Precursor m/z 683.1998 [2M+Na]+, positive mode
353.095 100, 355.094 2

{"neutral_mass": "330.1050", "formula": "C14H19FN2O4S", "instrument": "Bruker timsTOF Pro 2", "collision_energy": "20/40/60 eV combined", "ccs": "246.7"}
